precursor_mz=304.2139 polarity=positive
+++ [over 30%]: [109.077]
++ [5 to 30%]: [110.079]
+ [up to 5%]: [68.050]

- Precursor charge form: [M+H]+
- Top-ranked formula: C16H25N5O
- Which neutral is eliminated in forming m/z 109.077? C10H17N3O
- Enter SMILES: Cc1nn(C)cc1CN1CCN(Cc2c(C)noc2C)CC1
- MS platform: Bruker timsTOF Pro 2
- Collision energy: 40 eV
- CCS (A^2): 180.9
